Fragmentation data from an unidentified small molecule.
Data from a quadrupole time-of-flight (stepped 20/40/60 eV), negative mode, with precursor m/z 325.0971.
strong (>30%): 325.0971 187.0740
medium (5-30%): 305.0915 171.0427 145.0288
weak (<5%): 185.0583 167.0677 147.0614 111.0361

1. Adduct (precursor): [M-H]-
2. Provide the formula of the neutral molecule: C16H14F4N2O
3. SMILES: CCC(C(=O)Nc1ccncc1F)c1cccc(C(F)(F)F)c1
